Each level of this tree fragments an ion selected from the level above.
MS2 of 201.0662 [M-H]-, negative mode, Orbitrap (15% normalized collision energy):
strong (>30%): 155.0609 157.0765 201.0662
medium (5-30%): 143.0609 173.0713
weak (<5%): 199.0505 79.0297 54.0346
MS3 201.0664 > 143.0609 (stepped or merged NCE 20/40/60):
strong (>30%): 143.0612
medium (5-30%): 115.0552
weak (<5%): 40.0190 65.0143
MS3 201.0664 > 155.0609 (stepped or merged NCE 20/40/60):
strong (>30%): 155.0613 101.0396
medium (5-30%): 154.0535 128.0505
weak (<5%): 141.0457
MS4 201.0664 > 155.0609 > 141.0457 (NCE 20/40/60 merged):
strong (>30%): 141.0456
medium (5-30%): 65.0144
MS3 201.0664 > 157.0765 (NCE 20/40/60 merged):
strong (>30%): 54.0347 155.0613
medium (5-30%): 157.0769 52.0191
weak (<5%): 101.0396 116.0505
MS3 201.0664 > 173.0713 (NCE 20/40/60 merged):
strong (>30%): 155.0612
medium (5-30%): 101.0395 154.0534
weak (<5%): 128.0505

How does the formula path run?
C11H9N2O2- -(C2H2O2)-> C9H7N2-
C11H9N2O2- -(CH2O2)-> C10H7N2- -(CH2)-> C9H5N2-
C11H9N2O2- -(CO2)-> C10H9N2-
C11H9N2O2- -(CO)-> C10H9N2O-
Question: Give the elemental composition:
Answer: C11H10N2O2
Question: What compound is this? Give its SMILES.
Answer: O=C(O)Cn1ccc(-c2ccccc2)n1
